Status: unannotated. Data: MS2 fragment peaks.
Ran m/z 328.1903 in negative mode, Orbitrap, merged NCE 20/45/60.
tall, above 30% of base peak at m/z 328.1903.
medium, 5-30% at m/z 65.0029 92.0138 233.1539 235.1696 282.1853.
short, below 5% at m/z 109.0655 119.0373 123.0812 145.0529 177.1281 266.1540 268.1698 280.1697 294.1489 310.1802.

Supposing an [M-H]- ion, M works out to 328.1903 + 1.0073 = 329.1976 Da.
5 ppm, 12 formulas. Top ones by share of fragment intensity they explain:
C13H24FN7O2 +0.1 ppm, 83%
C14H28N5O2P -1.5 ppm, 83%
C15H28ClN5O -2.0 ppm, 83%
C16H23N7O +3.5 ppm, 57%
C20H27NO3 -4.6 ppm, 98%
Fragment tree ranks C20H27NO3 first (-4.6 ppm, RDBE 8).
Major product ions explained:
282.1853 C19H24NO-, loss of CH2O2
280.1697 C19H22NO-, loss of CH4O2
235.1696 C15H23O2-, loss of C5H3NO
233.1539 C15H21O2-, loss of C5H5NO
177.1281 C12H17O-, loss of C8H9NO2
123.0812 C8H11O-, loss of C12H15NO2
92.0138 C5H2NO-, loss of C15H24O2
65.0029 C4HO-, loss of C16H25NO2
The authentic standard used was Trilostane, C20H27NO3, SMILES CC12CCC3C(CCC45OC4C(O)=C(C#N)CC35C)C1CCC2O.
WARNING: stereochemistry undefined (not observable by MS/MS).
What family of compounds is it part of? Steroids and steroid derivatives / Estrane steroids
